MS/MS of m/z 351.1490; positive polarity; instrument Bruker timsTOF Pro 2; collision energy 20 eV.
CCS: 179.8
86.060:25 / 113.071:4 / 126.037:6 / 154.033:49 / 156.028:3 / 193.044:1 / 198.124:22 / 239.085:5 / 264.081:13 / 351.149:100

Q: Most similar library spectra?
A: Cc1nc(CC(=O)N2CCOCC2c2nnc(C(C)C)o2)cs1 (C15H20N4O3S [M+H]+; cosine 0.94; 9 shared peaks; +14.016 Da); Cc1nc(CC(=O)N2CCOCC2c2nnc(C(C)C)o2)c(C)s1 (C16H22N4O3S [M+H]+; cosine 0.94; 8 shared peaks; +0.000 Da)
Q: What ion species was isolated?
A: [M+H]+
Q: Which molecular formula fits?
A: C16H22N4O3S
Q: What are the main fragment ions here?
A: 198.124 C9H16N3O2+, 154.033 C7H8NOS+, 86.060 C4H8NO+
Q: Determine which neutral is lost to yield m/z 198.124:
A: C7H7NOS
Q: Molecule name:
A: 2-(2-ethyl-1,3-thiazol-4-yl)-1-{3-[5-(propan-2-yl)-1,3,4-oxadiazol-2-yl]morpholin-4-yl}ethan-1-one
Q: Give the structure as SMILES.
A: C1OCCN(C(=O)Cc2csc(CC)n2)C1c1nnc(C(C)C)o1
